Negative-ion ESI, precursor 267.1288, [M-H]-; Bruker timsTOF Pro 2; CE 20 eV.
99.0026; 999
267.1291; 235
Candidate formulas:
C12H26ClO2P (+0.7 ppm), C12H20N4OS (+1.1 ppm), C7H15F3N8 (-4.1 ppm), C11H25ClN2OS (-5.7 ppm), C11H24O5S (+6.1 ppm); 17 CHNOPSFCl formulas within 10 ppm
Formula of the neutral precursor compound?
C12H20N4OS
Annotate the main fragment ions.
99.0026 C3H3N2S-
Proposed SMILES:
CC1CCCCN1CCNC(=O)Nc1nccs1
